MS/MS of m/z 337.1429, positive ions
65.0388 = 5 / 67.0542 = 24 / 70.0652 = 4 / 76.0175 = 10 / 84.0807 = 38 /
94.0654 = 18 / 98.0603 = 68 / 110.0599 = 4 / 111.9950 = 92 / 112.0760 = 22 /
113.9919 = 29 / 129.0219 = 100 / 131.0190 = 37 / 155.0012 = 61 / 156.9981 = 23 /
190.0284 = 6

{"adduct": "[M+H]+", "candidate_formulas": "C16H21ClN4O2 (+1.0 ppm), C15H22F2O6 (-8.4 ppm), C22H18F2O (+9.1 ppm); 63 CHNOPSFCl formulas within 10 ppm", "formula": "C16H21ClN4O2", "precursor_ion": "C16H22ClN4O2+", "fragments": "155.0012 C6H4ClN2O+, 129.0219 C5H6ClN2+, 111.9950 C5H3ClN+, 98.0603 C5H8NO+, 84.0807 C5H10N+", "name": "N-(4-chloropyridin-2-yl)-1-(pyrrolidine-1-carbonyl)piperidine-4-carboxamide", "smiles": "O=C(Nc1cc(Cl)ccn1)C1CCN(C(=O)N2CCCC2)CC1", "instrument": "Bruker timsTOF Pro 2", "collision_energy": "60 eV", "ccs": "176.3"}
